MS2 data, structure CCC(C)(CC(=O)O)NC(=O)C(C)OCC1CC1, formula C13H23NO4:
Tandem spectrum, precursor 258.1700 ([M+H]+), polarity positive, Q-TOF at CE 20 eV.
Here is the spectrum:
peak_list:
  186.113: 100.0
  97.065: 78.9
  90.055: 61.1
  144.102: 43.7
  204.124: 39.7
  258.171: 15.3
  168.104: 11.1
  115.077: 10.5
